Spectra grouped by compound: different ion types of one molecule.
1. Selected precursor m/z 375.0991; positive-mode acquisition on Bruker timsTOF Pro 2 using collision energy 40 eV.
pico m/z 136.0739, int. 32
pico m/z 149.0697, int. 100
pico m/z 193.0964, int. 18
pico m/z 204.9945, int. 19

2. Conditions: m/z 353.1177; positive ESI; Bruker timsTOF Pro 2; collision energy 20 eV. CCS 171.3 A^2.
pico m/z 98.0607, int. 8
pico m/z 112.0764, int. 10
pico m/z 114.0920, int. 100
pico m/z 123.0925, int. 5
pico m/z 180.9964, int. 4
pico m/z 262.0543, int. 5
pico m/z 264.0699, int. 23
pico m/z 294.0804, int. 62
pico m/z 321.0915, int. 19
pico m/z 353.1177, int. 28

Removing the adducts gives 352.1099 from 375.0991 as [M+Na]+; 352.1104 from 353.1177 as [M+H]+.
Question: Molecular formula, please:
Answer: C16H20N2O5S
Question: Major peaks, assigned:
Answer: from the [M+H]+ precursor, 321.0915 C15H17N2O4S+; 294.0804 C14H16NO4S+; 264.0699 C13H14NO3S+; 114.0920 C6H12NO+; 112.0764 C6H10NO+
Question: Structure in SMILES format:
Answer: CNC(=O)C1(COC)CCCN1S(=O)(=O)c1cccc2ccoc12
